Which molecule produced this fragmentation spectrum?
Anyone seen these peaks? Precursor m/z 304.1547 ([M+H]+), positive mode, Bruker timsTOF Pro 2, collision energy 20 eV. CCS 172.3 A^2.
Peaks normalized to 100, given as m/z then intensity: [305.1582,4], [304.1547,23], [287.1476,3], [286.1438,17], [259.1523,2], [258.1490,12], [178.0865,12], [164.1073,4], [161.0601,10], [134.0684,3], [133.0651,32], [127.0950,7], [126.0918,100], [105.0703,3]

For [M+H]+ the neutral molecule weighs 304.1547 - 1.0073 = 303.1474.
Entry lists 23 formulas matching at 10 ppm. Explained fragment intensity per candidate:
C17H21NO4 +1.2 ppm, 91%
C11H22N5O3P +4.6 ppm, 87%
C10H18FN7O3 +6.3 ppm, 88%
Fragment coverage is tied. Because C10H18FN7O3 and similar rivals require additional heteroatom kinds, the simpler C17H21NO4 is chosen (+1.2 ppm; RDBE 8).
Peak-by-peak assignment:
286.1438 C17H20NO3+, loss of water (H2O)
258.1490 C16H20NO2+, loss of formic acid (or H2O + CO) (CH2O2)
178.0865 C10H12NO2+, loss of C7H10O2
133.0651 C9H9O+, loss of C8H13NO3
126.0918 C7H12NO+, loss of C10H10O3
Substructures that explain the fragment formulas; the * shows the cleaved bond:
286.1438 *C(=O)C1CCC(NC(=O)C2(Oc3ccccc3)CC2)CC1
258.1490 *C1CCC(NC(=O)C2(Oc3ccccc3)CC2)CC1
178.0865 *NC(=O)C1(Oc2ccccc2)CC1
133.0651 *C1(Oc2ccccc2)CC1
So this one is 4-(1-phenoxycyclopropaneamido)cyclohexane-1-carboxylic acid, C17H21NO4, with SMILES O=C(O)C1CCC(NC(=O)C2(Oc3ccccc3)CC2)CC1.
